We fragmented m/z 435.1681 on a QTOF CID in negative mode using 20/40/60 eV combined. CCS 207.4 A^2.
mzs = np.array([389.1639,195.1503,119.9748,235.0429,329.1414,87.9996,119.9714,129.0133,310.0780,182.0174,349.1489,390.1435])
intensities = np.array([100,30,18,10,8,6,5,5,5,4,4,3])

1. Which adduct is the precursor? [M+HCOO]-
2. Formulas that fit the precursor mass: C17H25F3N4OS (-0.6 ppm), C11H24F2N6O7 (+6.3 ppm), C16H27FN4O4S (-9.8 ppm); 110 CHNOPSFCl formulas within 10 ppm
3. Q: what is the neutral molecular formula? C17H25F3N4OS
4. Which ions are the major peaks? 389.1639 C17H24F3N4OS-; 195.1503 C11H19N2O-
5. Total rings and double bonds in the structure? 6
6. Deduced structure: CC1CCC(NC(=O)CN2CCN(c3ncc(C(F)(F)F)s3)CC2)CC1
7. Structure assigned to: N-(4-methylcyclohexyl)-2-{4-[5-(trifluoromethyl)-1,3-thiazol-2-yl]piperazin-1-yl}acetamide
